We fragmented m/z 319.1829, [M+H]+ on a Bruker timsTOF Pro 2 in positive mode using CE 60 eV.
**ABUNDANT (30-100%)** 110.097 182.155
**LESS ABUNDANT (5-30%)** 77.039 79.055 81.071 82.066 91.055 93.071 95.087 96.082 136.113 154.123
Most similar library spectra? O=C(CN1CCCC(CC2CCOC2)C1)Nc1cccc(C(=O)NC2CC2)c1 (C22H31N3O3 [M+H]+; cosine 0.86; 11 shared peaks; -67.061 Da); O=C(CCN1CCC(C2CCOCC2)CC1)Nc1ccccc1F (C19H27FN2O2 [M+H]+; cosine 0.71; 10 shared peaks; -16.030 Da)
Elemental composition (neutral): C18H23FN2O2
What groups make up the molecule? tertiary amine, benzene ring, piperidine, aryl fluoride
What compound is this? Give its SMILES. Fc1ccc2nc(CN3CCCC(CC4CCOC4)C3)oc2c1
